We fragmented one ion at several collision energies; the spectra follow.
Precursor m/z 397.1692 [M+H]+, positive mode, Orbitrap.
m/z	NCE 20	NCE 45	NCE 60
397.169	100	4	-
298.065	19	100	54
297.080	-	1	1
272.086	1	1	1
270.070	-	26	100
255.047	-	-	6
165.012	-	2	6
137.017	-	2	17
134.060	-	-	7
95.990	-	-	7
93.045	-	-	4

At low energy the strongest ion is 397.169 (C21H25N4O2S+), but at high energy 270.070 (C14H12N3OS+) outgrows it.
Q: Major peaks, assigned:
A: 298.065 C15H12N3O2S+; 270.070 C14H12N3OS+
Q: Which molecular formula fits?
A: C21H24N4O2S
Q: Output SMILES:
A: COc1ccc(-c2nc(C)c3c(N)c(C(=O)NC4CCCCC4)sc3n2)cc1
